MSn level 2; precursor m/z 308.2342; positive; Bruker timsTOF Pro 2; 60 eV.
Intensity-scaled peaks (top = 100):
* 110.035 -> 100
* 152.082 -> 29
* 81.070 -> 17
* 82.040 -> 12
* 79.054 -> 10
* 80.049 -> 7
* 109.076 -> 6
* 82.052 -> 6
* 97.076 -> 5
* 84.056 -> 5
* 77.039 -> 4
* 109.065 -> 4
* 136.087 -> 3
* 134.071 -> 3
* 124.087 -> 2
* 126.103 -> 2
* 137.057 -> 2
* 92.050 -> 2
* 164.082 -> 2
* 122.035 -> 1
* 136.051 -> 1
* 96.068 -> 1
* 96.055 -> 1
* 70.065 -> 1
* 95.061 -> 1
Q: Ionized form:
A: [M+H]+
Q: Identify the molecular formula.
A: C17H29N3O2
Q: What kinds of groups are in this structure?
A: amide, alcohol, pyrazole
Q: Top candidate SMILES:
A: CC(C)Cn1ncc(NC(=O)C(C)(O)C2CCC2)c1C(C)C
